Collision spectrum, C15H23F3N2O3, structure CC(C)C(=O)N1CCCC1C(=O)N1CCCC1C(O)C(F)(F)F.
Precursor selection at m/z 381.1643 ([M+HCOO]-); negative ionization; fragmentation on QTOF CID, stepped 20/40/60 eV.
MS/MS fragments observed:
mz,intensity,formula
265.1561,100,C14H21N2O3-
335.1588,12,C15H22F3N2O3-
237.1603,12,C13H21N2O2-
86.0609,10,C4H8NO-
167.0830,6,C8H11N2O2-
132.0820,4,C9H10N-
195.1123,3,C8H14F3N2-
68.9958,2,CF3-
